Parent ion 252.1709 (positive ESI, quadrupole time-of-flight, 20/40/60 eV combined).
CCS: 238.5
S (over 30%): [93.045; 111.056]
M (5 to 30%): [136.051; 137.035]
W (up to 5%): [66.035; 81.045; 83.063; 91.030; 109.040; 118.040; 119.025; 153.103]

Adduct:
[M+H]+
neutral_monoisotopic_mass:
251.1634
What's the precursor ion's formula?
C13H22N3O2+
Propose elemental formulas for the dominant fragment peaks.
137.035 C6H5N2O2+, 136.051 C6H6N3O+, 119.025 C6H3N2O+, 111.056 C5H7N2O+, 93.045 C5H5N2+
Fragment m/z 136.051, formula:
C6H6N3O+
From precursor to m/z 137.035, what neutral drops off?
C7H17N
Elemental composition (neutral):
C13H21N3O2
IHD?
5
Which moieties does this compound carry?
urea, pyridine
Structure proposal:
CC(C)Oc1ncccc1NC(=O)NC(C)(C)C
What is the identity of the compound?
3-tert-butyl-1-[2-(propan-2-yloxy)pyridin-3-yl]urea
